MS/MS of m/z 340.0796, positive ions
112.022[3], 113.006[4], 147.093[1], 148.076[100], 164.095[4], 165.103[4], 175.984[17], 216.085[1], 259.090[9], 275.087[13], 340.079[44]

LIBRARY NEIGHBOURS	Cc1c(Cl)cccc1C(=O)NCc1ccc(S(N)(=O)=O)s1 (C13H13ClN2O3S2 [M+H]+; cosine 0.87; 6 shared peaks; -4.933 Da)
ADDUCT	[M+H]+
CANDIDATE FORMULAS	C13H22ClNO3S2 (-1.9 ppm), C14H17N3O3S2 (+3.5 ppm), C13H20Cl2FN3S (-4.7 ppm), C16H13ClF3N3 (-7.9 ppm); 91 CHNOPSFCl formulas within 10 ppm
FORMULA	C14H17N3O3S2
RDBE	8
SMILES	CN(C)c1ccc(C(=O)NCc2ccc(S(N)(=O)=O)s2)cc1
INSTRUMENT	Bruker timsTOF Pro 2
COLLISION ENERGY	20 eV
CCS	186.3
